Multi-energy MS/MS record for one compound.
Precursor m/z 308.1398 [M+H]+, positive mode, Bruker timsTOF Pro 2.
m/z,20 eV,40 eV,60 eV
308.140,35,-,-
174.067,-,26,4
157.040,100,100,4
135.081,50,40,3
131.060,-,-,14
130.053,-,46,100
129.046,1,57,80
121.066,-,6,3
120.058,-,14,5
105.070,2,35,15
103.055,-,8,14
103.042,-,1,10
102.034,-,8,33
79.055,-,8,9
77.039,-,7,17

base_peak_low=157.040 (C9H5N2O+); base_peak_high=130.053 (C8H6N2+)
Deduce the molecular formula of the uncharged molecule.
C18H17N3O2
Translate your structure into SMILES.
COc1ccc(CCNC(=O)c2ccc3nccnc3c2)cc1
